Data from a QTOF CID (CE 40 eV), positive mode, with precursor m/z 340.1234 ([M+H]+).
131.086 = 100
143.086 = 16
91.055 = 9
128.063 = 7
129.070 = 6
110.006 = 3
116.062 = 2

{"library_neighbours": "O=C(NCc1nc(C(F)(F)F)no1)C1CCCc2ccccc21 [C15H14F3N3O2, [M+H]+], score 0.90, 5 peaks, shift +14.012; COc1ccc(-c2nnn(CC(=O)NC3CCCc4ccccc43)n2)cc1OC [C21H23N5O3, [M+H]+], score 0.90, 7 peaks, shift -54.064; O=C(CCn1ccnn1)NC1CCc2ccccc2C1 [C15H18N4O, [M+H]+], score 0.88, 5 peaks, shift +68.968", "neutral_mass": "339.1154", "formula": "C17H17N5OS", "precursor_ion": "C17H18N5OS+", "groups": "amide; benzene ring; thiophene", "smiles": "O=C(Cn1nnc(-c2cccs2)n1)NC1CCCc2ccccc21"}
